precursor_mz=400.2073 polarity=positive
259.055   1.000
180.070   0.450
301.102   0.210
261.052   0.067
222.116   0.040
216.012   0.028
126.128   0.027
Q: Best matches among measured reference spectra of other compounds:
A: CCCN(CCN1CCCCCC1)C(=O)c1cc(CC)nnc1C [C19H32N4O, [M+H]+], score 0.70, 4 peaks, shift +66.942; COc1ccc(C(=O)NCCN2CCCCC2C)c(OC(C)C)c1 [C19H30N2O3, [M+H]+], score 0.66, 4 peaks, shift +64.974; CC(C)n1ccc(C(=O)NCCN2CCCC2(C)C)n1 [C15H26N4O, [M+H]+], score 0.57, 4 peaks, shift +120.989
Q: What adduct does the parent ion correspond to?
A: [M+H]+
Q: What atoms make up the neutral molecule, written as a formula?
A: C19H30FN3O3S
Q: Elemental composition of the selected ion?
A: C19H31FN3O3S+
Q: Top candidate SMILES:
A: CC(C)N(CCN1CCCCCC1)C(=O)c1ccc(F)c(NS(C)(=O)=O)c1
Q: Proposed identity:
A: N-[2-(azepan-1-yl)ethyl]-4-fluoro-3-methanesulfonamido-N-(propan-2-yl)benzamide
Q: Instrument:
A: Bruker timsTOF Pro 2
Q: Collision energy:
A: 40 eV
Q: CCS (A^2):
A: 197.4
